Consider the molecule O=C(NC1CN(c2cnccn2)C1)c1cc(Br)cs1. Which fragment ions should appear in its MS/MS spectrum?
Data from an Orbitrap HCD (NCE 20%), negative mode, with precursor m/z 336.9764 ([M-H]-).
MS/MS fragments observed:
peak      Ion m/z   int
-----------------------------
1         41.998    0.152
2         119.050   0.398
3         160.906   1.000
4         172.971   0.055
5         175.061   0.034
6         336.976   0.104
